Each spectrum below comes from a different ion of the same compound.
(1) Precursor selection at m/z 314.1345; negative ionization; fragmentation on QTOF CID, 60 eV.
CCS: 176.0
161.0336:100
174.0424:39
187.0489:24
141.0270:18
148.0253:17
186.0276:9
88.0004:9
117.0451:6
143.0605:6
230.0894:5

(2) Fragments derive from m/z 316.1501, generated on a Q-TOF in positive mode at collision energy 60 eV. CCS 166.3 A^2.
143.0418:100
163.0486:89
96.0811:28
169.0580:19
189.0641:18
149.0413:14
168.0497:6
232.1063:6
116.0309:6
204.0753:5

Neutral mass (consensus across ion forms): 315.1418 from 314.1345 as [M-H]-, 315.1428 from 316.1501 as [M+H]+
{"formula": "C12H16F3N7", "fragments": "from the [M-H]- precursor, 187.0489 C8H6F3N2-, 174.0424 C7H5F3N2-, 161.0336 C6H4F3N2-, 148.0253 C5H3F3N2-, 141.0270 C6H3F2N2-", "smiles": "Cn1nnnc1CN1CCCC(c2ncc(C(F)(F)F)[nH]2)C1"}
